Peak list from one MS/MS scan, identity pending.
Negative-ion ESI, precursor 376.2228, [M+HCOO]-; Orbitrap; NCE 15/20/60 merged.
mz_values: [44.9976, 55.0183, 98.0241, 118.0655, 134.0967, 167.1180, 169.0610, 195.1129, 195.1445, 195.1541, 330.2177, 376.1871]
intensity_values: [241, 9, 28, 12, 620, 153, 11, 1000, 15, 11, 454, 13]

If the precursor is [M+HCOO]-, then M = 376.2228 - 44.9982 = 331.2246 Da.
7 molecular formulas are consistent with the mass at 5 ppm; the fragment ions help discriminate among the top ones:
C12H26FN9O +0.5 ppm, 82%
C15H25N9 +3.9 ppm, 81%
C19H29N3O2 -4.2 ppm, 99%
Selected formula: C19H29N3O2 (error -4.2 ppm, RDBE 7).
Breaking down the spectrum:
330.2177 C19H28N3O2-, loss of formic acid from the adduct (CH2O2)
195.1129 C10H15N2O2-, loss of C10H15NO2
167.1180 C9H15N2O-, loss of C11H15NO3
134.0967 C9H12N-, loss of C11H18N2O4
Fragment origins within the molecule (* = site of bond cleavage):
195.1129 *C(=O)CCC(=O)NCCN1CCCC1
167.1180 *CCC(=O)NCCN1CCCC1
134.0967 *Nc1ccc(C(C)C)cc1
What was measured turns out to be CC(C)c1ccc(NC(=O)CCC(=O)NCCN2CCCC2)cc1, i.e. C19H29N3O2.
